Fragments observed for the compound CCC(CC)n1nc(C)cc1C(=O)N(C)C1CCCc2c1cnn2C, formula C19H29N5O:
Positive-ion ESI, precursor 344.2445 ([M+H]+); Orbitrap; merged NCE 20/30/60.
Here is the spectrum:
s [over 30%] | 135.091 [C8H11N2+]
m [5 to 30%] | 94.065 [C6H8N+]	127.050	127.122	140.081 [C6H10N3O+]	248.175 [C14H22N3O+]
w [up to 5%] | 119.049
